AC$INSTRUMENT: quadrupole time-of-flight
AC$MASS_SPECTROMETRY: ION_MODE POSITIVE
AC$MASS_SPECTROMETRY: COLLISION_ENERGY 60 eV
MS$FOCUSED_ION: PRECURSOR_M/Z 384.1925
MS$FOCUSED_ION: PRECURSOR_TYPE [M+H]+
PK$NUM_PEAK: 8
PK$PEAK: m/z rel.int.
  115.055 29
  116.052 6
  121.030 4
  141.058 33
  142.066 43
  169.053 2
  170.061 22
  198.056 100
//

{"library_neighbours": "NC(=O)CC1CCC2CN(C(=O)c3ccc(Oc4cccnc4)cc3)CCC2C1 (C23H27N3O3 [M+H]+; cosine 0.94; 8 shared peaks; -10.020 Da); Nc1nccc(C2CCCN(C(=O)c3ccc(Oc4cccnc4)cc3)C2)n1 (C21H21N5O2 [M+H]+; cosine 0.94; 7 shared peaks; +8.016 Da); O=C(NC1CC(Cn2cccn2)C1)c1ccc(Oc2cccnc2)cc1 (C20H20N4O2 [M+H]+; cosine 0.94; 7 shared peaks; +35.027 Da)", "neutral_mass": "383.1845", "candidate_formulas": "C21H25N3O4 (+1.9 ppm), C19H30NO5P (-2.4 ppm), C13H27ClF5N5 (-6.0 ppm), C14H30FN5O2S2 (+7.1 ppm), C9H22F5N9O2 (+9.3 ppm); 69 CHNOPSFCl formulas within 10 ppm", "formula": "C21H25N3O4", "groups": "ester; amide; methoxy; tertiary amine; benzene ring; pyridine; piperidine", "name": "methyl 2-[3-({[4-(pyridin-3-yloxy)phenyl]formamido}methyl)piperidin-1-yl]acetate", "smiles": "COC(=O)CN1CCCC(CNC(=O)c2ccc(Oc3cccnc3)cc2)C1"}
